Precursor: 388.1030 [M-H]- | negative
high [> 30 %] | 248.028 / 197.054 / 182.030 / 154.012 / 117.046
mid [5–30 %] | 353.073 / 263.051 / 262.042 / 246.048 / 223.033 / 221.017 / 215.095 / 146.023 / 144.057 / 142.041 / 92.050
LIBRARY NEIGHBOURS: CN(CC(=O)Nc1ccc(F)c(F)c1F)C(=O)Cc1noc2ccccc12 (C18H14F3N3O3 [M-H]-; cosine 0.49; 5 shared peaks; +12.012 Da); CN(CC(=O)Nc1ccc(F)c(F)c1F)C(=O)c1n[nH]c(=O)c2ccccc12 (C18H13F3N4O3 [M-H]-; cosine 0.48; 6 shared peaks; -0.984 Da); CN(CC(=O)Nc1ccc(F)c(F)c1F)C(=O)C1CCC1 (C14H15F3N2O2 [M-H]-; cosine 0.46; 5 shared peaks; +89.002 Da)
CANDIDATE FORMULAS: C18H14F3N5O2 (+0.8 ppm), C20H17F2NO5 (+7.2 ppm), C15H18ClF2N5O3 (+9.4 ppm); 134 CHNOPSFCl formulas within 10 ppm
FORMULA: C18H14F3N5O2
NAME: 2-[N-methyl-1-(2-phenyl-2H-1,2,3-triazol-4-yl)formamido]-N-(2,3,4-trifluorophenyl)acetamide
SMILES: CN(CC(=O)Nc1ccc(F)c(F)c1F)C(=O)c1cnn(-c2ccccc2)n1
INSTRUMENT: Bruker timsTOF Pro 2
COLLISION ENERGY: 40 eV
CCS: 187.9
